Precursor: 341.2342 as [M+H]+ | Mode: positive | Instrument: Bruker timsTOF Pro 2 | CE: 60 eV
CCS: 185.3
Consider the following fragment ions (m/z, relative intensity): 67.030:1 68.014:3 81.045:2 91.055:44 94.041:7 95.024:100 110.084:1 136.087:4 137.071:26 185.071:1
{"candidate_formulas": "C20H28N4O (+1.8 ppm), C12H32N6O3S (+3.7 ppm), C14H33ClN4O3 (+8.2 ppm), C20H33FOS (+9.7 ppm); 21 CHNOPSFCl formulas within 10 ppm", "formula": "C20H28N4O", "diagnostic_ions": "91.055 = benzyl/tropylium", "smiles": "n1cn(C(C)C)cc1C(=O)N1CCCN(Cc2ccccc2)CC1C"}
